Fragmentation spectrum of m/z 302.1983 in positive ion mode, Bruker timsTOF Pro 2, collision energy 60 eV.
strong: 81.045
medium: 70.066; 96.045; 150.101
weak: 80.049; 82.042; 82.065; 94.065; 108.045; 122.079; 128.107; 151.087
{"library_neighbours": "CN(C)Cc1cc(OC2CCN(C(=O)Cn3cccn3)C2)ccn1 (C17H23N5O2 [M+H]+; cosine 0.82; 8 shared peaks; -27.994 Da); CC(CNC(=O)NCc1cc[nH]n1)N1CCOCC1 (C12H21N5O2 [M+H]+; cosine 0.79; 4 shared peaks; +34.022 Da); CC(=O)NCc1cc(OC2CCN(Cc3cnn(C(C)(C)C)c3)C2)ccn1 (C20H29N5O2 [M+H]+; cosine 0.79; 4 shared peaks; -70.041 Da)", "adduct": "[M+H]+", "candidate_formulas": "C13H24FN5O2 (-1.3 ppm), C8H25ClFN9 (+1.6 ppm), C16H23N5O (+2.5 ppm), C16H31NS2 (+4.1 ppm); 10 CHNOPSFCl formulas within 10 ppm", "formula": "C16H23N5O", "fragments": "151.087 C8H11N2O+, 150.101 C8H12N3+, 96.045 C5H6NO+, 81.045 C4H5N2+, 70.066 C4H8N+", "rdbe": "8", "smiles": "CN(C)Cc1cc(OC2CCN(Cc3c[nH]cn3)C2)ccn1"}
